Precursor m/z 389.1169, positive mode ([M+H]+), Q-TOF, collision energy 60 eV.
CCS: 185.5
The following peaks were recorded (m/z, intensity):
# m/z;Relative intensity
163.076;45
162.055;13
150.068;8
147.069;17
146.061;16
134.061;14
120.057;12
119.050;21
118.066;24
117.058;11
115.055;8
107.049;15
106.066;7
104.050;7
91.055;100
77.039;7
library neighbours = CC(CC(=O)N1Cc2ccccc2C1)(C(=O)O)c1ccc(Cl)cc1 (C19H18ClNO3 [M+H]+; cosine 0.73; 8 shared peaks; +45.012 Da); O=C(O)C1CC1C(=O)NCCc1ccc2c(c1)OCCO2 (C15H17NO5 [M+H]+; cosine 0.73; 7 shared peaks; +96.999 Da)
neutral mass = 388.1093
formula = C19H20N2O5S
precursor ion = C19H21N2O5S+
fragments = 163.076 C10H11O2+, 118.066 C8H8N+, 91.055 C7H7+
rdbe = 11
smiles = O=C1CCc2cc(S(=O)(=O)NCCc3ccc4c(c3)OCCO4)ccc2N1
